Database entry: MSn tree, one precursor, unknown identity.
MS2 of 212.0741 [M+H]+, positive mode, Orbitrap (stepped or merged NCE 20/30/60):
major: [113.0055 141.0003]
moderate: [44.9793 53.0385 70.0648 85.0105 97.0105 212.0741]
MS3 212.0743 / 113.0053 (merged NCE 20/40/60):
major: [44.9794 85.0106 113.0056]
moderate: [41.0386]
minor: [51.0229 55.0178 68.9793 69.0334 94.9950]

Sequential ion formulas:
C10H14NO2S+, minus C5H9NO gives C5H5OS+
Deduce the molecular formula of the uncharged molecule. C10H13NO2S. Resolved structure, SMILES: O=C(O)c1ccc(CN2CCCC2)s1.
